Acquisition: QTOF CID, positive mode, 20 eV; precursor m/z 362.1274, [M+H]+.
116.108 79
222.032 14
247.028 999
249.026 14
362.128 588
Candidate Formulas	C18H20ClN3O3 (+2.2 ppm), C11H25ClN3O6P (+8.8 ppm), C9H21F2N7O2S2 (+9.7 ppm); 89 CHNOPSFCl formulas within 10 ppm
Formula	C18H20ClN3O3
Fragments	116.108 C6H14NO+
Groups	urea, benzene ring, pyridine, morpholine, aryl chloride
Smiles	CC1CN(C(=O)Nc2ccnc(Oc3ccccc3Cl)c2)CC(C)O1
